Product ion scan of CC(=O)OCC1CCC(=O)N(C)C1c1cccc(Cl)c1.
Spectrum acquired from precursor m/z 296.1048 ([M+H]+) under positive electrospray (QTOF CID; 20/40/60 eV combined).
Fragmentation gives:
115.0549; 10 [C9H7+]
116.0625; 11 [C9H8+]
125.0162; 20 [C7H6Cl+]
127.0552; 17 [C10H7+]
128.0630; 65 [C10H8+]
141.0705; 8 [C11H9+]
142.0785; 11 [C11H10+]
151.0318; 8 [C9H8Cl+]
154.0427; 13 [C8H9ClN+]
163.0318; 100 [C10H8Cl+]
177.0477; 10 [C11H10Cl+]
179.0631; 9 [C11H12Cl+]
236.0842; 38 [C13H15ClNO+]
296.1055; 35 [C15H19ClNO3+]
